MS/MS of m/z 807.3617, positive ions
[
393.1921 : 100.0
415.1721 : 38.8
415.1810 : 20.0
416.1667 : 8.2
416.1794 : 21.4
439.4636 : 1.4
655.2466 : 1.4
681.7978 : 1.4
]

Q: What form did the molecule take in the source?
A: [2M+Na]+
Q: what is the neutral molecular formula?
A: C22H24N4O3
Q: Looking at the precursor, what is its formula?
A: C44H48N8NaO6+
Q: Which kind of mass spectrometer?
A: Bruker timsTOF Pro 2
Q: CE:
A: 20 eV
Q: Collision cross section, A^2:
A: 272.9
